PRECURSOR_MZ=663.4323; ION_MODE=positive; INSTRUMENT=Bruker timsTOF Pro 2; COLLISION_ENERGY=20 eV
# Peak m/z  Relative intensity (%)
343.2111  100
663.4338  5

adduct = [2M+Na]+
formula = C17H28N4O2
fragments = 343.2111 C17H28N4NaO2+
